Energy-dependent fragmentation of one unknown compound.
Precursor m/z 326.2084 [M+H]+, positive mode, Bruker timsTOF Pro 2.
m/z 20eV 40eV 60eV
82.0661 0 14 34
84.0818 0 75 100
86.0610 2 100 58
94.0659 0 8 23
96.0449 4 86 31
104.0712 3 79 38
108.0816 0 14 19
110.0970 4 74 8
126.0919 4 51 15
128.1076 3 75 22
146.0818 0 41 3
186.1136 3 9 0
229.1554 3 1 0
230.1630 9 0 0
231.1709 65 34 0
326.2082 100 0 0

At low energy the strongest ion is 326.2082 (C16H28N3O4+), but at high energy 84.0818 (C5H10N+) outgrows it.
Major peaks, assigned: 231.1709 C11H23N2O3+; 146.0818 C6H12NO3+; 128.1076 C7H14NO+; 126.0919 C7H12NO+; 110.0970 C7H12N+; 108.0816 C7H10N+; 104.0712 C4H10NO2+; 96.0449 C5H6NO+
Composition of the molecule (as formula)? C16H27N3O4
What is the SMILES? Cc1oncc1CN1CC(COCC(=O)N(C)C)OC(C)(C)C1
